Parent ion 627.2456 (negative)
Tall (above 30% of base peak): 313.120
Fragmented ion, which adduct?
[2M-H]-
Neutral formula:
C17H18N2O4
Annotate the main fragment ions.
313.120 C17H17N2O4-
Instrument:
Bruker timsTOF Pro 2
Energy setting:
20 eV
Collision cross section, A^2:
245.9
